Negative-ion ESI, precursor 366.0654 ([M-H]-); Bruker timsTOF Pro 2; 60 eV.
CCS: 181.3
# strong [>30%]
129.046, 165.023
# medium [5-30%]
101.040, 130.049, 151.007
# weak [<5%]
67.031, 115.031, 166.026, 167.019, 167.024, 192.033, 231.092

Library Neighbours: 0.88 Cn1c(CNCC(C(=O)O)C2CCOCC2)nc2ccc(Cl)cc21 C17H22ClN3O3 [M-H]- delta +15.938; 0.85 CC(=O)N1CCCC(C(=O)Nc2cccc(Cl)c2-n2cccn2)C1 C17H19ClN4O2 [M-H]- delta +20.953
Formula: C19H14ClN3O3
Fragments: 192.033 C9H7ClN3-, 101.040 C8H5-, 67.031 C3H3N2-
Smiles: O=C1OC(C(=O)Nc2cc(Cl)ccc2-n2cccn2)Cc2ccccc21
